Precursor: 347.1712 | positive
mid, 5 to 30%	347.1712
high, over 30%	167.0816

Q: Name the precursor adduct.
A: [M+H]+
Q: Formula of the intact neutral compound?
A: C17H22N4O4
Q: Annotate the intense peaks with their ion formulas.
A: 167.0816 C8H11N2O2+
Q: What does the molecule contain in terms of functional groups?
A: amide; piperazine; furan; pyrazole
Q: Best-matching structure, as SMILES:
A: CCOc1nn(CC)cc1C(=O)N1CCN(C(=O)c2ccco2)CC1
Q: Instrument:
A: Orbitrap ID-X
Q: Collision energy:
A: NCE 15%
